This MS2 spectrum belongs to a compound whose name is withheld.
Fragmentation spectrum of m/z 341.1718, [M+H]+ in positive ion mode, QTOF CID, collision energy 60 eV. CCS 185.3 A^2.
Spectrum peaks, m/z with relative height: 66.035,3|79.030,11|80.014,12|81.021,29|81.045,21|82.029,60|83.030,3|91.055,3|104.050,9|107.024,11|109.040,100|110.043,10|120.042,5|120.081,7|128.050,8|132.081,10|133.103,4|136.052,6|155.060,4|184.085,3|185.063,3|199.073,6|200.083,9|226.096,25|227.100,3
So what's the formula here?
C17H20N6O2
Predicted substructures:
amide; benzene ring; pyrazole
Connectivity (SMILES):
CCC(C)c1ccc(NC(=O)Cn2nnc3c(cnn3C)c2=O)cc1
